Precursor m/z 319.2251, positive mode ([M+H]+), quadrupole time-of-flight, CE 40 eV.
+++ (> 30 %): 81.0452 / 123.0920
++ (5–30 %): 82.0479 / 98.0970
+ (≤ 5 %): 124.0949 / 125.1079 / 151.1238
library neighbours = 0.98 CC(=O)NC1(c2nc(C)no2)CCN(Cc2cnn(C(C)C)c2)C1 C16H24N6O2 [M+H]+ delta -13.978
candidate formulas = C13H27FN6O2 (-0.4 ppm), C14H31N4O2P (-2.0 ppm), C15H31ClN4O (-2.6 ppm), C16H26N6O (+3.2 ppm), C21H28F2 (+6.0 ppm); 14 CHNOPSFCl formulas within 10 ppm
formula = C16H26N6O
name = {1-[(1R,2S)-2-({[1-(propan-2-yl)-1H-pyrazol-3-yl]methyl}amino)cyclohexyl]-1H-1,2,3-triazol-4-yl}methanol
smiles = CC(C)n1ccc(CNC2CCCCC2n2cc(CO)nn2)n1
